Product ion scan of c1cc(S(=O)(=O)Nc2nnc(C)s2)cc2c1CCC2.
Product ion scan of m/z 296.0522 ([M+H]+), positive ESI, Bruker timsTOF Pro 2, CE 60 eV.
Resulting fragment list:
# Abundant
115.0546 [C9H7+],91.0544 [C7H7+]
# Less abundant
117.0702 [C9H9+]
# Low abundance
65.0389
